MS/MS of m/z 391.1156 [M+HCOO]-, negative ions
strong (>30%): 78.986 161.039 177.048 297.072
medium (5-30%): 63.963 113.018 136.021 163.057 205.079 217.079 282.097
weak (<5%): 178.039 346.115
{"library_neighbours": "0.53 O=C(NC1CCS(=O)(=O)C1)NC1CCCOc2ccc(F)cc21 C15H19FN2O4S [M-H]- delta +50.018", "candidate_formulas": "C13H25F2O4PS (-1.5 ppm), C9H20ClFN6O5 (+1.8 ppm), C15H20F2N2O3S (+3.3 ppm), C11H20F2N2O8 (-4.0 ppm); 87 CHNOPSFCl formulas within 10 ppm", "formula": "C15H20F2N2O3S", "precursor_ion": "C16H21F2N2O5S-", "fragments": "161.039 C5H9N2O2S-; 78.986 CH3O2S-; 63.963 O2S-", "smiles": "CS(=O)(=O)CCCNC(=O)NC1(c2ccc(F)cc2F)CCC1", "name": "1-[1-(2,4-difluorophenyl)cyclobutyl]-3-(3-methanesulfonylpropyl)urea", "instrument": "Bruker timsTOF Pro 2", "collision_energy": "40 eV", "ccs": "185.9"}
